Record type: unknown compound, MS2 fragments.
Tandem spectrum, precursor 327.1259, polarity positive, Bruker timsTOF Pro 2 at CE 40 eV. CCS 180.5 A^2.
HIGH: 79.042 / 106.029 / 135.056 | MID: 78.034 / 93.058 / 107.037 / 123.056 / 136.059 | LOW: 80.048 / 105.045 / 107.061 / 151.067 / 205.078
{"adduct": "[M+H]+", "formula": "C17H15FN4O2", "smiles": "Cc1ccc(-c2noc(CCNC(=O)c3ccncc3)n2)cc1F"}
